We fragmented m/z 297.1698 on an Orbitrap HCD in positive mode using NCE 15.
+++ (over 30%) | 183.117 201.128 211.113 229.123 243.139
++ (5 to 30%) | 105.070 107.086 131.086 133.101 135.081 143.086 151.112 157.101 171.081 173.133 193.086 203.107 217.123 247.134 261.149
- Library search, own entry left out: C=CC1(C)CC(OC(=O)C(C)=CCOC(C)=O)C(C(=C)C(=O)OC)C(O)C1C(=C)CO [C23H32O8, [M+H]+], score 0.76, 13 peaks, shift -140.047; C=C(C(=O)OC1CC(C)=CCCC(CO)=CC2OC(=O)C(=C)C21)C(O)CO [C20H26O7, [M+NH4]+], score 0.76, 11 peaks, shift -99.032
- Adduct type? [M+H]+
- Which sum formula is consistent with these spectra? C16H24O5
- Interpreted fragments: 229.123 C15H17O2+; 201.128 C14H17O+; 183.117 C14H15+
- Class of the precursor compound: Prenol lipids / Sesquiterpenoids
- Can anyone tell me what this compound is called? METHYL 2-[4-ETHENYL-2,6-DIHYDROXY-3-(3-HYDROXYPROP-1-EN-2-YL)-4-METHYLCYCLOHEXYL]PROP-2-ENOATE
- Inferred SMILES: C=CC1(C)CC(O)C(C(=C)C(=O)OC)C(O)C1C(=C)CO
- Detected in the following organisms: Centaurea aspera
